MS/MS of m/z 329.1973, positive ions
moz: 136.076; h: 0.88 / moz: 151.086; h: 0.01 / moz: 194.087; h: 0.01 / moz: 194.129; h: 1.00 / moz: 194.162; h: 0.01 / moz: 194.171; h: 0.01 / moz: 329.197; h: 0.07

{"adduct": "[M+H]+", "neutral_mass": "328.1899", "formula": "C18H24N4O2", "rdbe": "9", "smiles": "COc1ccnc(N2CCN(C(=O)c3cc[nH]c3C(C)C)CC2)c1", "instrument": "Orbitrap ID-X", "collision_energy": "NCE 20%"}
